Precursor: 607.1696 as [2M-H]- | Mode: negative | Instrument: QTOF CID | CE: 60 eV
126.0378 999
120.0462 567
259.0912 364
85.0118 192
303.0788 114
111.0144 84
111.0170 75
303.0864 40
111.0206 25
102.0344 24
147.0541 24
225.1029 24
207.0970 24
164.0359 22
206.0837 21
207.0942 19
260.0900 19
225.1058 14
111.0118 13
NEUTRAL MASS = 304.0882
FORMULA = C15H16N2O3S
FRAGMENTS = 259.0912 C14H15N2OS-; 126.0378 C6H8NS-; 120.0462 C7H6NO-; 111.0144 C5H5NS-
GROUPS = carboxylic acid, amide, benzene ring, thiazole
SMILES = O=C(O)c1cccc(C(=O)NCCc2sc(C)nc2C)c1
